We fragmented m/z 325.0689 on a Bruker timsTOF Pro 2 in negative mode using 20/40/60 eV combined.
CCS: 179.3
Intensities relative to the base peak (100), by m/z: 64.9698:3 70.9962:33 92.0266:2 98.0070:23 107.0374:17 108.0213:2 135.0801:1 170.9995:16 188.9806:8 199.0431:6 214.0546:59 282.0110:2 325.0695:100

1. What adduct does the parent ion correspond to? [M-H]-
2. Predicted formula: C14H18N2O3S2
3. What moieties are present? sulfonamide, benzene ring, thiazole
4. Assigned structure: Cc1ncsc1CNS(=O)(=O)c1ccc(OC(C)C)cc1
